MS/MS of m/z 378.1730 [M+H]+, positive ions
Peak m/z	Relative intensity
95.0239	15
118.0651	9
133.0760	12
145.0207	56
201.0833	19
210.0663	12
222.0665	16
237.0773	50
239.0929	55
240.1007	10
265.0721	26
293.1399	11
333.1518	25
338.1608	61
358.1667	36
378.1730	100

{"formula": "C18H21F2N5O2", "fragments": "358.1667 C18H21FN5O2+; 338.1608 C18H20N5O2+; 145.0207 C5H3F2N2O+", "smiles": "CC(C)Cn1ncc(C(=O)Nc2ccc3c(c2)CCN3C(N)=O)c1C(F)F", "instrument": "Orbitrap ID-X, MSn scans merged into one pseudo-MS2", "collision_energy": "merged NCE 15/20/40/60"}
